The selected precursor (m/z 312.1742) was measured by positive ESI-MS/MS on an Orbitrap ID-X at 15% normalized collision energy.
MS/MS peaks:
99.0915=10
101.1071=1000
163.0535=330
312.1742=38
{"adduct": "[M+H]+", "candidate_formulas": "C13H19F2N7 (-0.2 ppm), C15H25N3O2S (+0.6 ppm), C15H22F5N (-1.0 ppm), C8H25N9S2 (-1.6 ppm), C14H27ClFNO3 (+1.8 ppm); 12 CHNOPSFCl formulas within 5 ppm", "formula": "C15H25N3O2S", "smiles": "CCC(CNS(=O)(=O)N1CCN(C)CC1)c1ccccc1"}
